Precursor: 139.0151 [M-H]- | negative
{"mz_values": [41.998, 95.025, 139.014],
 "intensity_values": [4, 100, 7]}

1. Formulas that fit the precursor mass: C5H4N2O3 (+1.3 ppm), C3H6F2N2S (+2.9 ppm)
2. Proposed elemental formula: C5H4N2O3
3. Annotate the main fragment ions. 95.025 C4H3N2O-, 41.998 CNO-
4. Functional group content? carboxylic acid
5. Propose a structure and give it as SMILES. O=C(O)c1ccc(=O)[nH]n1
6. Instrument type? Orbitrap ID-X
7. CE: 15% (normalized)
